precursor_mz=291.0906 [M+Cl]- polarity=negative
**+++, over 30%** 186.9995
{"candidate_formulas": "C15H16N2O2 (+0.1 ppm), C6H18FN6O2P (-0.4 ppm), C12H20ClF3 (+2.5 ppm); 10 CHNOPSFCl formulas within 5 ppm", "formula": "C15H16N2O2", "precursor_ion": "C15H16ClN2O2-", "instrument": "Orbitrap ID-X", "collision_energy": "NCE 15/20/60 merged"}
